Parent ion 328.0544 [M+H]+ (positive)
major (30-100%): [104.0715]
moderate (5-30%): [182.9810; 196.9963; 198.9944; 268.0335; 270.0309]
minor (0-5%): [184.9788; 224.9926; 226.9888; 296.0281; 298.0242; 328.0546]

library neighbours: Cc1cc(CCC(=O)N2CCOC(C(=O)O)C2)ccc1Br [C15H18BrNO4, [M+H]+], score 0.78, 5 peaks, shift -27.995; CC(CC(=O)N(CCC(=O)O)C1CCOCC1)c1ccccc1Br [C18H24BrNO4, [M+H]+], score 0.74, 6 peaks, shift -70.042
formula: C14H18BrNO3
fragments: 268.0335 C12H15BrNO+; 196.9963 C9H10Br+; 182.9810 C8H8Br+; 104.0715 C4H10NO2+
smiles: COC(=O)C(C)NC(=O)CCc1ccc(Br)c(C)c1
instrument: Bruker timsTOF Pro 2
collision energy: 20 eV
ccs: 164.2
